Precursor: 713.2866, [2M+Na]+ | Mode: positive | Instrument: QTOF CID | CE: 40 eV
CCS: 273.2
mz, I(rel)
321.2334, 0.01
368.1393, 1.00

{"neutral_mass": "345.1489", "formula": "C18H20FN3O3", "precursor_ion": "C36H40F2N6NaO6+"}
